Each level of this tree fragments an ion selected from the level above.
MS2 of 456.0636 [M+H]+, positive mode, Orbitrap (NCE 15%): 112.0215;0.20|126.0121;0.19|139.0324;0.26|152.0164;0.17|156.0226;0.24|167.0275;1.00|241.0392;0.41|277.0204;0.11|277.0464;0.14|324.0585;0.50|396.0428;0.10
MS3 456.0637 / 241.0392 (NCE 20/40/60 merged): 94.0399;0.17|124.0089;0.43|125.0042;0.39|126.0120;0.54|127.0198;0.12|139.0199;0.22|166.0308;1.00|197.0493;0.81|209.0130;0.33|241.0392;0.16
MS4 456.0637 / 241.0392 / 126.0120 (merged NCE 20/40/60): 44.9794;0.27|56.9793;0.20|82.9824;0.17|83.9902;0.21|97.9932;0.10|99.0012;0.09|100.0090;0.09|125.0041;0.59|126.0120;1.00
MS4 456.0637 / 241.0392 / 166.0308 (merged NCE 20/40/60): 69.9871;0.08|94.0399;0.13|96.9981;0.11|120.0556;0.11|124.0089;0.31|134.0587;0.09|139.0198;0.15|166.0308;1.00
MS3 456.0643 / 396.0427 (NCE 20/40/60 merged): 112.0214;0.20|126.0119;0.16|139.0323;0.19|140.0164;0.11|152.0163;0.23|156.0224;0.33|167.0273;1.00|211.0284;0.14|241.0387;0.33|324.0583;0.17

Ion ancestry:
C16H18N5O7S2+, minus C8H9NO4S gives C8H9N4O3S+, minus C4H5NO3 gives C4H4N3S+
C16H18N5O7S2+, minus C8H9NO4S gives C8H9N4O3S+, minus C2H3O3 gives C6H6N4S+
C16H18N5O7S2+, minus C2H4O2 gives C14H14N5O5S2+
Q: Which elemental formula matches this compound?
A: C16H17N5O7S2
Q: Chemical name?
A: cefotaxime
Q: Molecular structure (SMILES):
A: OC(=O)C1=C(COC(C)=O)CSC2C(NC(=O)C(=NOC)c3csc(N)n3)C(=O)N12
